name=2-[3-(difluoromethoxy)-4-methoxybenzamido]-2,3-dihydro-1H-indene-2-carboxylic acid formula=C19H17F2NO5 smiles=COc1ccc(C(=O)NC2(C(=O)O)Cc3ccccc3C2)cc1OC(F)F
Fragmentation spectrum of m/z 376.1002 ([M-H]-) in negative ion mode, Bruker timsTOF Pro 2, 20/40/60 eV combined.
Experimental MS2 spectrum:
tall:
332.112 [C18H16F2NO3-]; 376.101 [C19H16F2NO5-]
medium:
115.055 [C9H7-]; 158.018 [C7H4F2O2-]; 158.062; 159.046; 216.049 [C9H8F2NO3-]; 267.091 [C13H14FNO4-]; 282.114 [C17H16NO3-]; 330.096 [C18H14F2NO3-]
short:
130.066 [C9H8N-]; 166.051 [C8H8NO3-]; 186.013 [C8H4F2O3-]; 287.077 [C13H13F2O5-]; 315.081; 316.080 [C17H12F2NO3-]
Collision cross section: 194.2
